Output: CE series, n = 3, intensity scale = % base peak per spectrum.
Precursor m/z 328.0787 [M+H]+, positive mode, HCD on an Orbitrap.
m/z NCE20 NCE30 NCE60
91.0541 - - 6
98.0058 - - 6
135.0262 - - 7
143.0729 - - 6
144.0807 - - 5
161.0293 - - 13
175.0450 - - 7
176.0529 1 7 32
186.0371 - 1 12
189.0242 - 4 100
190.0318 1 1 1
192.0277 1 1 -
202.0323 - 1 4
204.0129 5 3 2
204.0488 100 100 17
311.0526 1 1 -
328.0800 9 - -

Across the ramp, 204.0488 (C11H10NOS+) is the base peak at the low end and 189.0242 (C10H7NOS+) at the high end.
fragments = 204.0488 C11H10NOS+, 189.0242 C10H7NOS+, 186.0371 C11H8NS+, 176.0529 C10H10NS+, 161.0293 C9H7NS+
formula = C13H17N3O3S2
smiles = Cc1ccc(C)n1-c1sccc1C(=O)NCCS(N)(=O)=O
